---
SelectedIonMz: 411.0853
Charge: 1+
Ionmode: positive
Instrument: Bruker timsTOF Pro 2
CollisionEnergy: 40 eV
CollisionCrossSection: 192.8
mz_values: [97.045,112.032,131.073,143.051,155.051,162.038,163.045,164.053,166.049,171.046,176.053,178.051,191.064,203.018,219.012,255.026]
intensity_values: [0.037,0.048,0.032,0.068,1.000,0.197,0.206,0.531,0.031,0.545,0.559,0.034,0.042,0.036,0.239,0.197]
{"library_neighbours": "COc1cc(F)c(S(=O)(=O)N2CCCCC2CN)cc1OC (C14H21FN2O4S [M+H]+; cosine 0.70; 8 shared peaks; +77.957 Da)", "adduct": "[M+H]+", "formula": "C18H19FN2O4S2", "precursor_ion": "C18H20FN2O4S2+", "smiles": "c1(OC)cc(F)c(S(=O)(=O)NCC(C)c2nc3ccccc3s2)cc1OC"}
